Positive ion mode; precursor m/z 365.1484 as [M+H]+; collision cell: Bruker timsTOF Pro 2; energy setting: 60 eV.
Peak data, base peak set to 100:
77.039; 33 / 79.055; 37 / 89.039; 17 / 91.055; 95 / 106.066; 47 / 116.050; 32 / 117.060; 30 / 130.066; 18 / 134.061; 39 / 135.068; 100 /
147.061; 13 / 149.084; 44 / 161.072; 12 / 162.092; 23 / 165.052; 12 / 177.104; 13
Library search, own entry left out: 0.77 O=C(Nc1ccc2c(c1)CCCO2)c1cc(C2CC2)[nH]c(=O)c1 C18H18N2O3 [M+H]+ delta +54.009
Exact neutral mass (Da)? 364.1399
Candidate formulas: C21H23ClF2O (+1.6 ppm), C19H19F3N2O2 (+3.5 ppm), C12H16F4N8O (+7.7 ppm), C11H27ClFN4O4P (-8.6 ppm), C11H18F6N6O (-9.6 ppm); 95 CHNOPSFCl formulas within 10 ppm
Which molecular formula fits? C19H19F3N2O2
Composition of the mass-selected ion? C19H20F3N2O2+
Structure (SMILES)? O=C(NC(CCc1ccccc1)C(F)(F)F)c1cc(C2CC2)[nH]c(=O)c1
